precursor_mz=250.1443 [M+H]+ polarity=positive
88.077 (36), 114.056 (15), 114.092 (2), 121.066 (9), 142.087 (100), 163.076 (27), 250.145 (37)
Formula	C14H19NO3
Fragments	163.076 C10H11O2+; 142.087 C7H12NO2+; 88.077 C4H10NO+
Neutral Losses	C4H9NO (morpholine) to 163.076
Groups	amide, benzene ring, morpholine
Smiles	Cc1ccc(OCCC(=O)N2CCOCC2)cc1
Instrument	Bruker timsTOF Pro 2
Collision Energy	20 eV
Ccs	160.5
